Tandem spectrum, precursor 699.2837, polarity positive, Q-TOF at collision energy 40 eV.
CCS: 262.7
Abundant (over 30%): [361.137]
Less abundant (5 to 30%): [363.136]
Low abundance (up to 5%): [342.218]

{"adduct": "[2M+Na]+", "formula": "C17H23FN2O2S"}
